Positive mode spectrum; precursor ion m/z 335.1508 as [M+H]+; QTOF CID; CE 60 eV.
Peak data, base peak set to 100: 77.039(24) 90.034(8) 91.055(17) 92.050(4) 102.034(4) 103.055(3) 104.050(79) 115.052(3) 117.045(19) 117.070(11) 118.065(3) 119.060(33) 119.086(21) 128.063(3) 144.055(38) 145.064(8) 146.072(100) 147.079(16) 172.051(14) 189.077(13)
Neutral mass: 334.1430
Precursor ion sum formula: C19H19N4O2+
Fragment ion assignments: 172.051 C9H6N3O+, 147.079 C10H11O+, 146.072 C8H8N3+, 144.055 C8H6N3+, 119.086 C9H11+, 104.050 C7H6N+, 91.055 C7H7+, 77.039 C6H5+
Looking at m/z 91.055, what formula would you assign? C7H7+
Which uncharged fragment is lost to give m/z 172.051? C10H13NO
Diagnostic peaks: 91.055 = benzyl/tropylium; 77.039 = phenyl
Proposed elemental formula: C19H18N4O2
double_bond_equivalents: 13
Substructure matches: amide; benzene ring
Report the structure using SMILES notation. Cc1cccc2c1OCCC2NC(=O)c1ccc(-c2ncn[nH]2)cc1
